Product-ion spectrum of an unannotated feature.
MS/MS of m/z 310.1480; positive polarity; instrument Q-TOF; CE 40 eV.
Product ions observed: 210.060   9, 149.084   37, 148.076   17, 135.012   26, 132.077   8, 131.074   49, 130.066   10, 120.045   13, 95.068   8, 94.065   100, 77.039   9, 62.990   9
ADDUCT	[M+H]+
FORMULA	C16H23NO3S
SMILES	CC(C(=O)N(c1ccccc1)C1CCCCC1)S(C)(=O)=O
